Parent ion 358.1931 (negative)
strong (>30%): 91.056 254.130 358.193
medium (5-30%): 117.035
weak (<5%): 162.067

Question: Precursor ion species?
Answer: [M-H]-
Question: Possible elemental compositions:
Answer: C15H27ClFN7 (+0.9 ppm), C23H25N3O (+1.7 ppm), C10H30ClN9OS (+5.9 ppm), C16H22FN9 (+6.0 ppm), C18H31FNO3P (-6.1 ppm); 38 CHNOPSFCl formulas within 10 ppm
Question: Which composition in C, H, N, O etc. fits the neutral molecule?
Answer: C23H25N3O
Question: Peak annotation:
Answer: 254.130 C15H16N3O-, 117.035 C8H5O-, 91.056 C7H7-
Question: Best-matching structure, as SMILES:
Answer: O=C(Nc1cnn(CC2CC2)c1)C(CCc1ccccc1)c1ccccc1
Question: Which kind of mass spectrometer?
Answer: Bruker timsTOF Pro 2
Question: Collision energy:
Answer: 20 eV
Question: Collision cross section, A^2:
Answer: 202.2
